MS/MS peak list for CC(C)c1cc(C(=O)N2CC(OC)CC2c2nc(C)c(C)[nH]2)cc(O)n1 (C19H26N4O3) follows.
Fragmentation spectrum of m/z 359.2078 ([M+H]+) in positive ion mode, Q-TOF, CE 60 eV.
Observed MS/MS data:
{70.066, 38} C4H8N+,{77.040, 66},{78.035, 30} C5H4N+,{91.055, 76},{93.070, 65},{108.081, 52} C7H10N+,{123.092, 96} C7H11N2+,{131.061, 74} C8H7N2+,{132.069, 159} C8H8N2+,{136.076, 75} C8H10NO+,{145.077, 29} C9H9N2+,{146.085, 50} C9H10N2+,{147.092, 1000} C9H11N2+,{151.087, 57} C8H11N2O+,{164.071, 44} C9H10NO2+
